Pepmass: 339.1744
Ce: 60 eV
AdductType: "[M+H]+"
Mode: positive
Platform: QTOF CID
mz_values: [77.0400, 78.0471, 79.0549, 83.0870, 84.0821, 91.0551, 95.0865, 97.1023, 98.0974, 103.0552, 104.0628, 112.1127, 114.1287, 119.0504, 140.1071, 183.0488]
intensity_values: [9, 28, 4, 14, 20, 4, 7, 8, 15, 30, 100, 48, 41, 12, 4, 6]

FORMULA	C17H26N2O3S
SMILES	c1ccc(CS(C)(=O)=O)cc1CNC(=O)N1CCCC(C)CC1
NAME	N-{[3-(methanesulfonylmethyl)phenyl]methyl}-4-methylazepane-1-carboxamide
